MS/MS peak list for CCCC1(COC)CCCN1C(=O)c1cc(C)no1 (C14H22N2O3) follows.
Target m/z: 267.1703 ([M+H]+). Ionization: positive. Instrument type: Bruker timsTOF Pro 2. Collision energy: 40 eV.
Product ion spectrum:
67.0548  168 C5H7+
79.0547  50 C6H7+
81.0705  120 C6H9+
82.0292  300 C4H4NO+
107.0862  23 C8H11+
109.1015  184 C8H13+
110.0239  999 C5H4NO2+
126.1280  40 C8H16N+
139.0504  44 C6H7N2O2+
